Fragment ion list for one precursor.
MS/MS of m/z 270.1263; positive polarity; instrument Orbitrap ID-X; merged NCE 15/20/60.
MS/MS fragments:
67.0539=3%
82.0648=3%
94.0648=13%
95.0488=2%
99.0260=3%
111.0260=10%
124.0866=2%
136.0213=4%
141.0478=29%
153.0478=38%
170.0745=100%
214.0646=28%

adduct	[M+H]+
formula	C12H19N3O2S
smiles	CC(C)(C)OC(=O)N1CCCC1c1csc(N)n1
